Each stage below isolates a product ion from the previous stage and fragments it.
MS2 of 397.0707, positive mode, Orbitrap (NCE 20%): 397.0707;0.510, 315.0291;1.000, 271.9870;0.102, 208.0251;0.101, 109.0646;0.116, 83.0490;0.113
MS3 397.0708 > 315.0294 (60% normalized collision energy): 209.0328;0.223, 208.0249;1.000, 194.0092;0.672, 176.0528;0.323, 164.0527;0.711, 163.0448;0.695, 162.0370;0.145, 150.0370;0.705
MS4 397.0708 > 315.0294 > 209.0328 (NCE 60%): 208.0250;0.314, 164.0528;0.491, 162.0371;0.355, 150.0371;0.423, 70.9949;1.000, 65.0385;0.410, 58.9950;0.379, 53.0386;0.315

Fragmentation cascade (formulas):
C17H21N2O3S3+ -(C5H6O)-> C12H15N2O2S3+ -(C2H4NO2S)-> C10H11NS2+
Adduct	[M+H]+
Formula	C17H20N2O3S3
Smiles	Cc1nc(-c2cc(S(=O)(=O)NC(C)Cc3ccco3)c(C)s2)sc1C
